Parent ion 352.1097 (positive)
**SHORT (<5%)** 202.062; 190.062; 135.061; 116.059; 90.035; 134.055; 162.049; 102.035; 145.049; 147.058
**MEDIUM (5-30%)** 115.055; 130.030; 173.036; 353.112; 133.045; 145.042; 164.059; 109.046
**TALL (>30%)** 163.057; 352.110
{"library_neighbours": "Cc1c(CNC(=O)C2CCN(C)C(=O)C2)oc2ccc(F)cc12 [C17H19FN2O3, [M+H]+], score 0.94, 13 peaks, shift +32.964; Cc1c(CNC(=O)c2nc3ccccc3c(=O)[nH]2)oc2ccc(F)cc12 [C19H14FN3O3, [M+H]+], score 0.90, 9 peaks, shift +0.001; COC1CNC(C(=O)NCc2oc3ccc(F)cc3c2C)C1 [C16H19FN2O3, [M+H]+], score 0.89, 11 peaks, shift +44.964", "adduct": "[M+H]+", "neutral_mass": "351.1019", "formula": "C19H14FN3O3", "fragments": "163.057 C10H8FO+, 135.061 C9H8F+, 133.045 C9H6F+, 109.046 C7H6F+", "smiles": "Cc1c(CNC(=O)c2n[nH]c(=O)c3ccccc23)oc2ccc(F)cc12", "instrument": "Bruker timsTOF Pro 2", "collision_energy": "20/40/60 eV combined", "ccs": "259.3"}
